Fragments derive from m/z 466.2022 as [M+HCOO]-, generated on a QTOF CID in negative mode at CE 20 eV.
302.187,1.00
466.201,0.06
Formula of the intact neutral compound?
C21H31N3O4S
Annotated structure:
CCC(CC)N(CCOC)C(=O)c1ccc2c(c1)nc(C)n2C1CCS(=O)(=O)C1
